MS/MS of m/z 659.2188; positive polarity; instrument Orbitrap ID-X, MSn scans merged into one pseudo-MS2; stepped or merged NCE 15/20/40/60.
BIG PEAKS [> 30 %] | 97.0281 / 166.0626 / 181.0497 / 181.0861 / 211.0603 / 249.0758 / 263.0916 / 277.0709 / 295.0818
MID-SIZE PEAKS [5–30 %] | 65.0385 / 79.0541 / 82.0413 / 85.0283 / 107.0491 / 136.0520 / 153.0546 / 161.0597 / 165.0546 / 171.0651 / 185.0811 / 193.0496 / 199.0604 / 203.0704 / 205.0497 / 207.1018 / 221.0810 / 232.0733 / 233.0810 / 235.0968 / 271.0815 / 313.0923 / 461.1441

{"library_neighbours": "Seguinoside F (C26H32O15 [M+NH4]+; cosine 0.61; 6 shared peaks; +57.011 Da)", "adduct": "[M+H]+", "formula": "C29H38O17", "fragments": "295.0818 C14H15O7+; 277.0709 C14H13O6+; 263.0916 C14H15O5+; 249.0758 C13H13O5+; 211.0603 C10H11O5+; 181.0861 C10H13O3+; 181.0497 C9H9O4+; 97.0281 C5H5O2+", "groups": "ester; phenol; alcohol; methoxy; glycoside; benzene ring", "smiles": "COc1cc(C(=O)OCC2(O)COC(OCC3OC(Oc4c(OC)cc(CO)cc4OC)C(O)C(O)C3O)C2O)cc(OC)c1O"}
